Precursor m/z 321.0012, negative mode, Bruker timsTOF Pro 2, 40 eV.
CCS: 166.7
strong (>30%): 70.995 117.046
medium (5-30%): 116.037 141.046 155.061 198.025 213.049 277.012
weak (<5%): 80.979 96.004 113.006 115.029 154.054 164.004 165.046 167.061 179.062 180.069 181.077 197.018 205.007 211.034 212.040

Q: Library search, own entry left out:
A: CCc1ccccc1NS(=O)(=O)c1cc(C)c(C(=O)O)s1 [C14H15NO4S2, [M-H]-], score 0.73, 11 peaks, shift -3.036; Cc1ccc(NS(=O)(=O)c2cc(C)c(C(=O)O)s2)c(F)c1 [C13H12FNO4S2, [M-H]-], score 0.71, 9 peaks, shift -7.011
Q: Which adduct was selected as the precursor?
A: [M-H]-
Q: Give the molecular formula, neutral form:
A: C13H10N2O4S2
Q: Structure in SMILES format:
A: Cc1cc(S(=O)(=O)Nc2cccc(C#N)c2)sc1C(=O)O
Q: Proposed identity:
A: 5-[(3-cyanophenyl)sulfamoyl]-3-methylthiophene-2-carboxylic acid
